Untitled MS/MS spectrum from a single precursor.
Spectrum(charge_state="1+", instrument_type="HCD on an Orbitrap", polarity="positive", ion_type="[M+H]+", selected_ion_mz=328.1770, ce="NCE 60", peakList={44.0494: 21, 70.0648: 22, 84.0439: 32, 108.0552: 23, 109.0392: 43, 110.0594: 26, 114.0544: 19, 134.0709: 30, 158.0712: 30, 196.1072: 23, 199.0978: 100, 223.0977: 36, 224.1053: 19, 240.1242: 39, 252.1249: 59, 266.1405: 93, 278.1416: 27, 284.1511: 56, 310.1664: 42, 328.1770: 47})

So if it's [M+H]+, the molecule itself is 328.1770 - 1.0073 = 327.1697 Da.
Candidates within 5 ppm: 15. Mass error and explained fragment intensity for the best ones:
C17H21N5O2 +0.6 ppm, 93%
C13H26FNO7 +1.2 ppm, 66%
C14H30FNO2S2 -1.5 ppm, 69%
C9H25N7O4S +2.6 ppm, 73%
Selected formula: C17H21N5O2 (error +0.6 ppm, RDBE 10).
Which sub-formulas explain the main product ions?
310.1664 C17H20N5O+, loss of water (H2O)
284.1511 C15H18N5O+, loss of C2H4O
266.1405 C15H16N5+, loss of C2H6O2
252.1249 C14H14N5+, loss of C3H8O2
240.1242 C13H14N5+, loss of C4H8O2
223.0977 C13H11N4+, loss of C4H11NO2
84.0439 C4H6NO+, loss of C13H16N4O
70.0648 C4H8N+, loss of C13H14N4O2
44.0494 C2H6N+, loss of C15H16N4O2
Parts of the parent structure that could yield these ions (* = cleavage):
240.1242 *N(*)c1cc(C)nc2nc(-c3cccc(C)c3)nn12
223.0977 *c1cc(C)nc2nc(-c3cccc(C)c3)nn12
Solution: 2-[(2-HYDROXYETHYL)[5-METHYL-2-(3-METHYLPHENYL)-[1,2,4]TRIAZOLO[1,5-A]PYRIMIDIN-7-YL]AMINO]ETHAN-1-OL (C17H21N5O2), SMILES Cc1cccc(-c2nc3nc(C)cc(N(CCO)CCO)n3n2)c1.
